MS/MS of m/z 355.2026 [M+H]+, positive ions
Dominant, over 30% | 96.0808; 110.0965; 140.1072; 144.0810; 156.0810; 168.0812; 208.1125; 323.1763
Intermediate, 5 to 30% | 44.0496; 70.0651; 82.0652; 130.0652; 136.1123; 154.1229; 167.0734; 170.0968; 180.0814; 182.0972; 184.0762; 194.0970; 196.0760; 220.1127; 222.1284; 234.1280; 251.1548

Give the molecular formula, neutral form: C21H26N2O3. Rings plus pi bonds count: 10. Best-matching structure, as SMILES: COC(=O)C1=C2Nc3ccccc3C23CCN2CCCC(C(C)O)(C1)C23. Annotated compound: Minovincinine. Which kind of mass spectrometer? Orbitrap ID-X. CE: NCE 60%.
